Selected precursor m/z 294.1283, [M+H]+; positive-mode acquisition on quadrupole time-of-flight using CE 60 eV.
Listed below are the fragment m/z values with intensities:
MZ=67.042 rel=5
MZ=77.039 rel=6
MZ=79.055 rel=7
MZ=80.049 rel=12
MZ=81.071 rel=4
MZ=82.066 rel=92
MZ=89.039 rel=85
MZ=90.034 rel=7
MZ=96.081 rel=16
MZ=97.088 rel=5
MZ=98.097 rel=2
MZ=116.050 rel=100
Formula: C14H19N3O2S
Smiles: Cc1cc(C#N)ccc1S(=O)(=O)NCC1CCCNC1
